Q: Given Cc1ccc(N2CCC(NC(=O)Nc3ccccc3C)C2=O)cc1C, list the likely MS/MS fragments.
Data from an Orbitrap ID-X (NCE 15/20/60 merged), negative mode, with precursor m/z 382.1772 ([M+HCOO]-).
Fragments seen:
41.998 59 CNO-
44.998 999
106.066 274 C7H8N-
229.097 110 C13H13N2O2-
336.171 629 C20H22N3O2-
